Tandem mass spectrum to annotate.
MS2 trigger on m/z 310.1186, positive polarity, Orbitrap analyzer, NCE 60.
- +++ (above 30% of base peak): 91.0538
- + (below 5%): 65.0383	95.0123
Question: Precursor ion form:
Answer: [M+H]+
Question: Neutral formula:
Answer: C17H15N3O3
Question: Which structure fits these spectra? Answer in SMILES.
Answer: O=C1CC(c2noc(-c3ccco3)n2)CN1Cc1ccccc1
